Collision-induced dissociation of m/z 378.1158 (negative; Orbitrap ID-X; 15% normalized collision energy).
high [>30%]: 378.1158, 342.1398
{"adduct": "[M+Cl]-", "neutral_mass": "343.1456", "formula": "C14H19F2N5O3", "rdbe": "7", "smiles": "O=C(Cn1cc(NC(=O)N2CCC(F)(F)C2)cn1)N1CCOCC1"}
